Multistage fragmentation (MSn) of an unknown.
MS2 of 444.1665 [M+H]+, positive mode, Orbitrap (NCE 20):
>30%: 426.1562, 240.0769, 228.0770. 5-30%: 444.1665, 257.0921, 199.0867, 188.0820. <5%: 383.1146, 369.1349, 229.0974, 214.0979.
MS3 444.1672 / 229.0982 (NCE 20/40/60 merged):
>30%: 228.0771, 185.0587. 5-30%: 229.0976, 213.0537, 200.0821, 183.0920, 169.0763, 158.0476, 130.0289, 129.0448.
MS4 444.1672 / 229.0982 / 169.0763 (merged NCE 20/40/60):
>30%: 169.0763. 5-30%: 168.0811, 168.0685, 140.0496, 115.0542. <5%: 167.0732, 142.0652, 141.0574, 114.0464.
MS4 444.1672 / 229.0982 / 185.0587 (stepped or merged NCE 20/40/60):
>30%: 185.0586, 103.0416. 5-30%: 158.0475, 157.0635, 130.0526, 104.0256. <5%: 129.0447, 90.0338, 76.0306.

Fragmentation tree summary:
C24H22N5O4+, minus C11H9N3O2 gives C13H13N2O2+, minus C2H4O2 gives C11H9N2+
C24H22N5O4+, minus C11H9N3O2 gives C13H13N2O2+, minus CH4N2 gives C12H9O2+
Assigned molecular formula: C24H21N5O4
Classification: Benzodiazines
What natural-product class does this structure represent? Alkaloids; Anthranilic acid alkaloids
Q: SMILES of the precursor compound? CC1NC2N(C1=O)c1ccccc1C21CC2C(=O)N(C)C(O1)c1nc3ccccc3c(=O)n12
What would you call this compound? Cottoquinazoline F
In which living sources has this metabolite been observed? Aspergillus fischeri
